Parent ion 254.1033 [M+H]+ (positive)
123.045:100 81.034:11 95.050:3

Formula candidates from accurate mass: C13H19NS2 (+0.5 ppm), C12H15NO5 (+4.0 ppm), C13H16FNOS (+9.3 ppm); 13 CHNOPSFCl formulas within 10 ppm. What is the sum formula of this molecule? C12H15NO5. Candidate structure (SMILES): C1(C(=O)O)CN(C(=O)c2cc(C)oc2C)CCO1. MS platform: Bruker timsTOF Pro 2. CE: 40 eV. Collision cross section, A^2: 152.4.
